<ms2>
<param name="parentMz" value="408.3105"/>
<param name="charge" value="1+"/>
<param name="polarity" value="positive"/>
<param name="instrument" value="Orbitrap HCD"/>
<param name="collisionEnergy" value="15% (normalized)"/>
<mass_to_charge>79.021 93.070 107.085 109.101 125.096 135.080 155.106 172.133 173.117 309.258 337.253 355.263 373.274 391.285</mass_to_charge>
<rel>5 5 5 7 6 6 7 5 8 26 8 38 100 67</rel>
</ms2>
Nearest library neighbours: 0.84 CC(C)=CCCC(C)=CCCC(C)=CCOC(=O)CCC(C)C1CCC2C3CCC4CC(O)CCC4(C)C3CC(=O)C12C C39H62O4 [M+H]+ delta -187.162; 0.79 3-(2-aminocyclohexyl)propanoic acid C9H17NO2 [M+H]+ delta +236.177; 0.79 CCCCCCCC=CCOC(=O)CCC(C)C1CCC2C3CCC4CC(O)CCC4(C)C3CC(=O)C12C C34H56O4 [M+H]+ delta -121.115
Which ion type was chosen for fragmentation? [M+NH4]+
Formula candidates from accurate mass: C22H40F2OS (-0.3 ppm), C24H38O4 (-0.9 ppm), C19H39ClN4O2 (+1.3 ppm); 11 CHNOPSFCl formulas within 5 ppm
Identify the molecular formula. C24H38O4
Class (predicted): Steroids and steroid derivatives / Bile acids, alcohols and derivatives
Elucidated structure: OC(=O)CCC(C)C1CCC2C3CCC4CC(O)CCC4(C)C3CC(=O)C12C
Which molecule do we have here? 12-Ketolithocholic acid
